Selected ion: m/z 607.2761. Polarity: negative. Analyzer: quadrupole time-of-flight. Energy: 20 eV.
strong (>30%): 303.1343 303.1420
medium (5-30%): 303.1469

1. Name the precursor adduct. [2M-H]-
2. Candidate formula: C16H20N2O4
3. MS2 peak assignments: 303.1343 C16H19N2O4-
